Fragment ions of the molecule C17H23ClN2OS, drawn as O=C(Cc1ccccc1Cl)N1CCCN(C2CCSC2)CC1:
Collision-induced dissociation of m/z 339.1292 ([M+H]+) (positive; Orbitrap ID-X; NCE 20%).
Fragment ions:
# MAJOR (above 30% of base peak)
339.1292 [C17H24ClN2OS+]
# MODERATE (5-30%)
87.0261 [C4H7S+], 253.1104 [C13H18ClN2O+], 210.0682 [C11H13ClNO+], 187.1264 [C9H19N2S+]
# MINOR (below 5%)
101.1070 [C5H13N2+]
